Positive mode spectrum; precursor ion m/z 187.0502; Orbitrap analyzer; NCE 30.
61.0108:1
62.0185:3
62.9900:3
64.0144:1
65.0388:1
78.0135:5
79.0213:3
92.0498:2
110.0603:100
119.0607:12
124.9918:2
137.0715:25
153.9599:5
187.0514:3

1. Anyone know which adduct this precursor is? [M+H-H2O]+
2. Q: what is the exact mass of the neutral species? 204.0535
3. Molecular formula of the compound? C10H8N2O3
4. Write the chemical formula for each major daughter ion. 119.0607 C7H7N2+
5. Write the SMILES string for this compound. Cc1ccc2ncc(C(=O)O)c(=O)n2c1
